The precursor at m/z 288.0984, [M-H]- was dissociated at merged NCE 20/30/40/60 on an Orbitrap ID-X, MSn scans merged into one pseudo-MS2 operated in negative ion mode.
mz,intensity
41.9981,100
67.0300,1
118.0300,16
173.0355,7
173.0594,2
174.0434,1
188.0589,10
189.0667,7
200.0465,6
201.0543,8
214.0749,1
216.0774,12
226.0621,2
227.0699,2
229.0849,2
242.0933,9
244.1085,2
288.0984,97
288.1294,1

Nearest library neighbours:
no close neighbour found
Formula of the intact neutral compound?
C14H15N3O4
What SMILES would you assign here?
COc1cccc(-c2noc(N3CCCC3C(=O)O)n2)c1
